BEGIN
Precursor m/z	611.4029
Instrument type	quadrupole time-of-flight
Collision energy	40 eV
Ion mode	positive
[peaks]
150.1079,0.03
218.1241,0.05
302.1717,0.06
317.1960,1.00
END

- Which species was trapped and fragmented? [2M+Na]+
- Predicted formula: C15H26N4O2
